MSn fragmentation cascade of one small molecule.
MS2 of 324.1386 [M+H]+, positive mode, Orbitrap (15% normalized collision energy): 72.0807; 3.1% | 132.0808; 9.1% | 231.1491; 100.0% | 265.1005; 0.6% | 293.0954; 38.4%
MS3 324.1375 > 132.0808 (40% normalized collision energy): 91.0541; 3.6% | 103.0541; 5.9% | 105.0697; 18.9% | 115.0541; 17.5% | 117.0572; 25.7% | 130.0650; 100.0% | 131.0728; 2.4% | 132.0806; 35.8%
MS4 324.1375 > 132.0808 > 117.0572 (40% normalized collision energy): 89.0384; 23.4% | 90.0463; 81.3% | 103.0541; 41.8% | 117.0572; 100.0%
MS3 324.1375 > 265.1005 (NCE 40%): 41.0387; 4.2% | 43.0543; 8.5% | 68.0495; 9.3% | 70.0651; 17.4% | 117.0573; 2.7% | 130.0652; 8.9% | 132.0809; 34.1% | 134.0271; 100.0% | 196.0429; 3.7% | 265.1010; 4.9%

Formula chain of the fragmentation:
C15H22N3O3S+ -(C6H12N2O3S)-> C9H10N+ -(CH3)-> C8H7N+
C15H22N3O3S+ -(C2H5NO)-> C13H17N2O2S+
FORMULA	C15H21N3O3S
SMILES	CNS(=O)(=O)N1Cc2ccccc2CC1C(=O)N1CCCC1
